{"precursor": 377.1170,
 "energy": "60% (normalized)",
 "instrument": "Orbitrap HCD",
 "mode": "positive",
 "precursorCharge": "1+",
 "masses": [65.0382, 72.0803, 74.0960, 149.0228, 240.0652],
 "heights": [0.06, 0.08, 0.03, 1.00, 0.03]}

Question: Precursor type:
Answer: [M+H]+
Question: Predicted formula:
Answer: C18H20N2O5S
Question: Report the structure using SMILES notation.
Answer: CCN(CC)S(=O)(=O)c1ccc(NC(=O)c2ccc3c(c2)OCO3)cc1
